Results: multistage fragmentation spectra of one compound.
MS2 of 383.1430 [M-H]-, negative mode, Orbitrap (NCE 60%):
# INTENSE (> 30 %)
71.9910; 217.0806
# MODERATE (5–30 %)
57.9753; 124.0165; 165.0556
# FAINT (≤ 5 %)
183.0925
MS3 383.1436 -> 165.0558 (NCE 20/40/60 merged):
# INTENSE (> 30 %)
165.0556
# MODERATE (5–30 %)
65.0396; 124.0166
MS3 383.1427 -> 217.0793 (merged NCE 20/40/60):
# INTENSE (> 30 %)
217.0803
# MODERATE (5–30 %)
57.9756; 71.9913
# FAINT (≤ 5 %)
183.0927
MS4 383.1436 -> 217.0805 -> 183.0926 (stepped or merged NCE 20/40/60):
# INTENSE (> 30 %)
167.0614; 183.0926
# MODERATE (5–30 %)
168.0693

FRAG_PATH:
C21H23N2O3S- -(C12H14N2S)-> C9H9O3-
C21H23N2O3S- -(C9H10O3)-> C12H13N2S- -(H2S)-> C12H11N2-
Anyone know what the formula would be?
C21H24N2O3S
Enter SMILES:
CC(C)c1ccc(-c2csc(NC(=O)C3C4CCC(C4)C3C(=O)O)n2)cc1
